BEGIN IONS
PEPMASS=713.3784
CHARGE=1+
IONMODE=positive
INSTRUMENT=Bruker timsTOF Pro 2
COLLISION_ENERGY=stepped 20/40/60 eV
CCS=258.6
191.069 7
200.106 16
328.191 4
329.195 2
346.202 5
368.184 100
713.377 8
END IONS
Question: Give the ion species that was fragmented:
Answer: [2M+Na]+
Question: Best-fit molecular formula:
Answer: C20H27NO4
Question: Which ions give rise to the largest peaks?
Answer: 368.184 C20H27NNaO4+; 328.191 C20H26NO3+; 200.106 C11H15NNaO+; 191.069 C9H12NaO3+
Question: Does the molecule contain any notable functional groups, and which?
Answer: carboxylic acid; amide; methoxy; benzene ring
Question: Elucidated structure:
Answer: COc1ccc2c(c1)N(C(=O)CC1(C(=O)O)CCCCC1)CCCC2
